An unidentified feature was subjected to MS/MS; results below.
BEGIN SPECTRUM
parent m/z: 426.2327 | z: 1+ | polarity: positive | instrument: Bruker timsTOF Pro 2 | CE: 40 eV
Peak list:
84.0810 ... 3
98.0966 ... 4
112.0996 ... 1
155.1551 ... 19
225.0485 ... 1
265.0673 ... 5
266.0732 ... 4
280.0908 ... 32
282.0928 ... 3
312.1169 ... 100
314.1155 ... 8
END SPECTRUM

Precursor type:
[M+H]+
Proposed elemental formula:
C23H31N5OS
Structure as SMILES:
c1(-c2ccccc2)csc2nc(COC)nc(NCC(C)N3CCN(CC)CC3)c12
